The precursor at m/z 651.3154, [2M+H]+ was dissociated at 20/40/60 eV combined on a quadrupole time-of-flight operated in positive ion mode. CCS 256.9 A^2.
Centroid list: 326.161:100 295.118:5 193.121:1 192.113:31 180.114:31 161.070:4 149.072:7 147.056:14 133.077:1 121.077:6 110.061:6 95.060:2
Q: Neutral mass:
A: 325.1539
Q: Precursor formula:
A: C34H39N10O4+
Q: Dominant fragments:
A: 326.161 C17H20N5O2+, 192.113 C10H14N3O+, 180.114 C9H14N3O+, 149.072 C8H9N2O+, 147.056 C8H7N2O+
Q: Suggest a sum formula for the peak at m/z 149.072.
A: C8H9N2O+
Q: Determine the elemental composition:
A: C17H19N5O2
Q: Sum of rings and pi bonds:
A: 11
Q: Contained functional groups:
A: lactam; aniline nitrogen; benzene ring; pyrazole
Q: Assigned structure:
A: CN1C(=O)CC(CNc2nc3ccccc3o2)C1c1cnn(C)c1
